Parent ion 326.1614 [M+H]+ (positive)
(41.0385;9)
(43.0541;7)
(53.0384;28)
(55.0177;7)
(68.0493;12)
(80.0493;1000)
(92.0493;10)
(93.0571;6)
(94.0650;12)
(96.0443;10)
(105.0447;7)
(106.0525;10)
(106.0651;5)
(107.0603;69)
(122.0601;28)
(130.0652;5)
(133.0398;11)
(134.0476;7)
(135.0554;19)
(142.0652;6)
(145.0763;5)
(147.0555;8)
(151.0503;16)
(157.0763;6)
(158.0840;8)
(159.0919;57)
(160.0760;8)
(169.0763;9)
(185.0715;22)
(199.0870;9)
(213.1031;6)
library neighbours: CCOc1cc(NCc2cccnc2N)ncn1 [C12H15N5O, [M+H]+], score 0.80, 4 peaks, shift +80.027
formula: C17H19N5O2
fragments: 107.0603 C6H7N2+, 80.0493 C5H6N+
smiles: CC(C)n1nnc2ccc(NC(=O)CCn3cccc3)cc2c1=O
instrument: Orbitrap ID-X
collision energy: NCE 60%
